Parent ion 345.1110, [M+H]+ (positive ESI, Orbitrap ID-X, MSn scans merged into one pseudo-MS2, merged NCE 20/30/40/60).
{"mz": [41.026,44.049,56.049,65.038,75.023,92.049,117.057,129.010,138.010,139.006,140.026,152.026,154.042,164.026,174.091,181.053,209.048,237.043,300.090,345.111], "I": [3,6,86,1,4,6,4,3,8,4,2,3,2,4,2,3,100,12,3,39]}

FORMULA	C17H17ClN4O2
SMILES	c1ccncc1CNC(=O)CN1CCN(c2cccc(Cl)c2)C1=O
